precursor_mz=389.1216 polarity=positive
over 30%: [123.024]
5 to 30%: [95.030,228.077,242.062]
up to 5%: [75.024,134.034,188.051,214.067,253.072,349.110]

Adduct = [M+H]+
Neutral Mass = 388.1147
Formula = C19H15F3N4O2
Fragments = 242.062 C14H9FNO2+, 228.077 C12H10N3O2+, 214.067 C13H9FNO+, 123.024 C7H4FO+, 95.030 C6H4F+
Smiles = Cc1[nH]nc(C(F)F)c1NC(=O)c1cccc(NC(=O)c2ccc(F)cc2)c1
Name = N-[3-(difluoromethyl)-5-methyl-1H-pyrazol-4-yl]-3-(4-fluorobenzamido)benzamide
Instrument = Bruker timsTOF Pro 2
Collision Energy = 40 eV
Ccs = 198.8
